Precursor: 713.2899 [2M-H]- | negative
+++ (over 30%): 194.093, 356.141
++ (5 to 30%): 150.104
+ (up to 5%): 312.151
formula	C19H20FN3O3
fragments	356.141 C19H19FN3O3-; 312.151 C18H19FN3O-; 194.093 C9H12N3O2-; 150.104 C8H12N3-
smiles	O=C(O)c1cn[nH]c1C1CCCCN1C(=O)CC=Cc1cccc(F)c1
instrument	Bruker timsTOF Pro 2
collision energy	stepped 20/40/60 eV
ccs	260.7
